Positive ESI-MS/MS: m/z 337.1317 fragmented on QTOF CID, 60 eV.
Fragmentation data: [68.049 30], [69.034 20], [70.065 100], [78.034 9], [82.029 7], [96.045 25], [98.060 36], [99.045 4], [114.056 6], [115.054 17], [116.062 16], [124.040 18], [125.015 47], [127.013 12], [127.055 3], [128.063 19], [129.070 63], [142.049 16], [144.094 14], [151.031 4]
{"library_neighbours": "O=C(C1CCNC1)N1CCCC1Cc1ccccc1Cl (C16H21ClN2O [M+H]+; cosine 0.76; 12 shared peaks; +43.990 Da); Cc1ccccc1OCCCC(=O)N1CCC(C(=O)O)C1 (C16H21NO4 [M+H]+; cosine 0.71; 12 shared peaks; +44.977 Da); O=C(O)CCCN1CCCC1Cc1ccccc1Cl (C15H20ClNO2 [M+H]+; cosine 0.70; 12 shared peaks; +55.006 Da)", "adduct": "[M+H]+", "formula": "C17H21ClN2O3", "precursor_ion": "C17H22ClN2O3+", "fragments": "129.070 C10H9+, 128.063 C10H8+, 125.015 C7H6Cl+, 98.060 C5H8NO+, 96.045 C5H6NO+, 70.065 C4H8N+, 69.034 C4H5O+, 68.049 C4H6N+", "groups": "carboxylic acid, urea, benzene ring, pyrrolidine, aryl chloride", "smiles": "O=C(O)C1CCN(C(=O)NCC(c2ccc(Cl)cc2)C2CC2)C1", "name": "1-{[2-(4-chlorophenyl)-2-cyclopropylethyl]carbamoyl}pyrrolidine-3-carboxylic acid"}
